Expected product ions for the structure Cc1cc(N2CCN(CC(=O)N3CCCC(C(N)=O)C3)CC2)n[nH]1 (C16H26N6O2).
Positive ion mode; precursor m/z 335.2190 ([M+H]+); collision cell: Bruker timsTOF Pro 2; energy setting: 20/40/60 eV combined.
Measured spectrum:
98.0717 <9.1>
108.0564 <8.2>
124.0876 <12.5>
136.0877 <15.1>
149.0831 <16.0>
164.1065 <57.4>
179.1301 <91.8>
335.2197 <100.0>
